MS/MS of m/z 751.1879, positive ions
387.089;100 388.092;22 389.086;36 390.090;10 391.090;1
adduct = [2M+Na]+
formula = C18H18ClFN2O3
instrument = Bruker timsTOF Pro 2
collision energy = 40 eV
ccs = 262.8
